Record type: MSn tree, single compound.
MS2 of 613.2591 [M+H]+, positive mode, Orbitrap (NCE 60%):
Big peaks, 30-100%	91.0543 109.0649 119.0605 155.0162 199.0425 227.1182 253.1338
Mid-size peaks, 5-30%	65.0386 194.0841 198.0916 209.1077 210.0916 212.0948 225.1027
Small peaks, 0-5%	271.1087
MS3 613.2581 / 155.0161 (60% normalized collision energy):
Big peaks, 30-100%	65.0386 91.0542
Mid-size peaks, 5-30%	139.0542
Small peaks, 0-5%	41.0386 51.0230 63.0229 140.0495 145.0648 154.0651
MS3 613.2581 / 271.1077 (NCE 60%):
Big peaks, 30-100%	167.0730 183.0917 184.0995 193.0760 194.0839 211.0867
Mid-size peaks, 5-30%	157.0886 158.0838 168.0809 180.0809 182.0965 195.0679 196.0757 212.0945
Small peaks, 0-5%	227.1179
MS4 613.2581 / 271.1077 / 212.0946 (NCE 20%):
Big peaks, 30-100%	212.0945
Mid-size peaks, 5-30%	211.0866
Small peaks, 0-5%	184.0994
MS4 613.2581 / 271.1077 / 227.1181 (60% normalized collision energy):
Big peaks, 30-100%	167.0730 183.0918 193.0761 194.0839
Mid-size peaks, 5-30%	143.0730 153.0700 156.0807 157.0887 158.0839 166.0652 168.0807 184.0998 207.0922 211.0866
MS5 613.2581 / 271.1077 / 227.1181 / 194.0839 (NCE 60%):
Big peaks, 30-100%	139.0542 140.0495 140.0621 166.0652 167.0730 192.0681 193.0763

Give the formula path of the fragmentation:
C32H41N2O8S+, minus C25H34N2O6 gives C7H7O2S+
C32H41N2O8S+, minus C17H26O5S gives C15H15N2O3+, minus CO2 gives C14H15N2O+, minus CH5O gives C13H10N2+
1. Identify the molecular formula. C32H40N2O8S
2. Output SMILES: Cc1ccc(S(=O)(=O)OCCOCCOCCOc2ccc(C=Cc3ccc(N(C)C(=O)OC(C)(C)C)cc3)cn2)cc1
